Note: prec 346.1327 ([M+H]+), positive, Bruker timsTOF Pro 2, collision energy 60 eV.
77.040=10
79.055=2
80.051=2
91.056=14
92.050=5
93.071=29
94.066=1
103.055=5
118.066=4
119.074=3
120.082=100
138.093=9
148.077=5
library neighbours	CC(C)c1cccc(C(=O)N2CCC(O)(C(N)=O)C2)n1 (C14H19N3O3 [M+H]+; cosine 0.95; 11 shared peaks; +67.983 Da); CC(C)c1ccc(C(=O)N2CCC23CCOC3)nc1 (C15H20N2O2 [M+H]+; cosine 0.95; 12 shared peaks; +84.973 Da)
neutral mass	345.1244
formula	C18H20ClN3O2
precursor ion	C18H21ClN3O2+
smiles	Cc1ccc(NC(=O)CNC(=O)c2ccc(C(C)C)cn2)c(Cl)c1
